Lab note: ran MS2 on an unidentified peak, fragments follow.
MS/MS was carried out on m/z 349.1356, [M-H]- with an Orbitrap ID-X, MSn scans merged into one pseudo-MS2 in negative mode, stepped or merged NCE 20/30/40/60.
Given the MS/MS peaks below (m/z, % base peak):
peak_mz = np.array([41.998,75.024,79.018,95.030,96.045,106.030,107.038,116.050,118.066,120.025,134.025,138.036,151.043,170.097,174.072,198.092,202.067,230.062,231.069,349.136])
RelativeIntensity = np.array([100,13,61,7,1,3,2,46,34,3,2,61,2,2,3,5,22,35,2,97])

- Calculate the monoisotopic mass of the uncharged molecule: 350.1431
- Parent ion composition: C21H18FN2O2-
- Exercise: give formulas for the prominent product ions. 230.062 C13H9FNO2-; 138.036 C7H5FNO-; 116.050 C8H6N-; 79.018 C5H3O-; 41.998 CNO-
- State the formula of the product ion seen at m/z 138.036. C7H5FNO-
- Interpret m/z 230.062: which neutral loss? C8H9N
- Which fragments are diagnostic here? 41.998 = cyanate
- What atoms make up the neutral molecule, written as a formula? C21H19FN2O2
- How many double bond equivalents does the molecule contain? 13
- Present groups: amide; aniline nitrogen; benzene ring; furan; aryl fluoride
- Identify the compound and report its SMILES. O=C(NCC(c1ccco1)N1CCc2ccccc21)c1cccc(F)c1
